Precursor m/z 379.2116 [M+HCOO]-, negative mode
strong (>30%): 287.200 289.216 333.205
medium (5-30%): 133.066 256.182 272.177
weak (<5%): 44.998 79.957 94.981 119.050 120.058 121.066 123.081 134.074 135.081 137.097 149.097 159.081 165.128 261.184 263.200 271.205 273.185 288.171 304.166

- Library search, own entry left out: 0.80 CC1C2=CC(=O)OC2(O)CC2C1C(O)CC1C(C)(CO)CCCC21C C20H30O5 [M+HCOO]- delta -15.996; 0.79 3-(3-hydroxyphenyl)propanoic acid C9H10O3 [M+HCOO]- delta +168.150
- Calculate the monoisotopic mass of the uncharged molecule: 334.2144
- Formula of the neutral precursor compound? C20H30O4
- Precursor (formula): C21H31O6-
- State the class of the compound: Organoheterocyclic compounds > Naphthofurans
- Which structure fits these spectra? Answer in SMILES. CC1C2=CC(=O)OC2(O)CC2C1CCC1C(C)(C)CCC(O)C21C
- MS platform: Orbitrap ID-X, MSn scans merged into one pseudo-MS2
- Which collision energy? stepped or merged NCE 15/20/40/60
